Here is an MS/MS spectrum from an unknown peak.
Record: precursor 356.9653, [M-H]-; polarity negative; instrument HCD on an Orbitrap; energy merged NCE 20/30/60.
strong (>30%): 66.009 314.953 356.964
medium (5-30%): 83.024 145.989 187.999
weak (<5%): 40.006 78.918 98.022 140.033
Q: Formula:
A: C11H11BrN4O3S
Q: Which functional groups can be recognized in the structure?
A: amide; sulfone; benzene ring; aryl bromide
Q: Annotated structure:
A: CC(=O)Nc1n[nH]c(S(=O)(=O)Cc2ccc(Br)cc2)n1
Q: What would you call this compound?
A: N-{3-[(4-bromobenzyl)sulfonyl]-1H-1,2,4-triazol-5-yl}acetamide
